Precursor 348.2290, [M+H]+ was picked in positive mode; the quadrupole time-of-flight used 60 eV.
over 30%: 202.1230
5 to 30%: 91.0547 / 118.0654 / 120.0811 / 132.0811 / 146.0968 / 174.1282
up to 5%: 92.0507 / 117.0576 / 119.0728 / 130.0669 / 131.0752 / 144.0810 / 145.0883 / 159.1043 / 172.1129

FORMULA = C19H29N3O3
SMILES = O=C(NCC1(CO)COCCN1)c1ccc(N2CCCCCC2)cc1
